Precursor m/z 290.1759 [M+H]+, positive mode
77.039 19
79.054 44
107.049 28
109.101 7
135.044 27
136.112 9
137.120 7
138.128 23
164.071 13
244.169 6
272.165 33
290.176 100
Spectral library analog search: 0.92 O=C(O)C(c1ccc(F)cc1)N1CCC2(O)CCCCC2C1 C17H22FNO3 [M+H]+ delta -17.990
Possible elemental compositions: C10H23N7OS (+0.5 ppm), C17H23NO3 (+2.9 ppm), C15H25F2NS (+3.6 ppm), C11H24N5O2P (+6.4 ppm), C14H27NO3S (-8.8 ppm); 12 CHNOPSFCl formulas within 10 ppm
Formula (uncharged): C17H23NO3
Composition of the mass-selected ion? C17H24NO3+
Fragmentation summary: 272.165 C17H22NO2+; 107.049 C7H7O+; 79.054 C6H7+
What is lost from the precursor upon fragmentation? H2O (water) to 272.165
Indicative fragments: 77.039 = phenyl
Notes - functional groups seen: carboxylic acid, alcohol, tertiary amine, benzene ring, piperidine
Deduced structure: C(C(=O)O)(c1ccccc1)N1CCC2(O)CCCCC2C1
What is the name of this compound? rac-2-[(4aR,8aR)-4a-hydroxy-decahydroisoquinolin-2-yl]-2-phenylacetic acid
Instrument: Bruker timsTOF Pro 2
Which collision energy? 20/40/60 eV combined
CCS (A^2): 165.7
